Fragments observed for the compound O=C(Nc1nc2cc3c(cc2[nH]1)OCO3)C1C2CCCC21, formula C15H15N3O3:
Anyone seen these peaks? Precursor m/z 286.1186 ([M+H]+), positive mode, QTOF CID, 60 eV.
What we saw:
77.040:18 79.055:50 81.071:36 93.045:31 109.065:9 120.056:81 136.040:4 146.036:7 148.051:100 151.050:4 174.031:6 178.062:27
CCS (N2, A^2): 171.1
